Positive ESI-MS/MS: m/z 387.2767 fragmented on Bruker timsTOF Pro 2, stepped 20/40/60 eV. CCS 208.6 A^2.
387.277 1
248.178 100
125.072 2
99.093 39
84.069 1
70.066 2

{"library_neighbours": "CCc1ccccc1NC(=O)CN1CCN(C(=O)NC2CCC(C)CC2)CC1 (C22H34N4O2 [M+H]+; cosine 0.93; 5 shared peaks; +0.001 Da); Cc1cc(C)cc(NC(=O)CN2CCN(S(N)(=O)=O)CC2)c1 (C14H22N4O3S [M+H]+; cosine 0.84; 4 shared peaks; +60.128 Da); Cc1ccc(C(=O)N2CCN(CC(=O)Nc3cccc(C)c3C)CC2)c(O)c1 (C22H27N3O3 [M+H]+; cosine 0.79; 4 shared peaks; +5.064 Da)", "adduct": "[M+H]+", "formula": "C22H34N4O2", "smiles": "Cc1cccc(NC(=O)CN2CCN(C(=O)NC3CCC(C)CC3)CC2)c1C"}
